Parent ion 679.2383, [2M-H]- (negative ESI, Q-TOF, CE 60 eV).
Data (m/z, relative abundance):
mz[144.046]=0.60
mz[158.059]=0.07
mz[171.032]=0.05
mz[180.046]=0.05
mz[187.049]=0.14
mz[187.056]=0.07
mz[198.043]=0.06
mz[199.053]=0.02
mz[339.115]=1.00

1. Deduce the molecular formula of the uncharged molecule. C19H17FN2O3
2. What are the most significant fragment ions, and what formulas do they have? 339.115 C19H16FN2O3-
3. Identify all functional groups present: amide, methoxy, benzene ring, pyridine, aryl fluoride
4. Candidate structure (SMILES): COc1cc(CCNC(=O)c2c[nH]c(=O)c3ccccc23)ccc1F
5. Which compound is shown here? N-[2-(4-fluoro-3-methoxyphenyl)ethyl]-1-oxo-1,2-dihydroisoquinoline-4-carboxamide
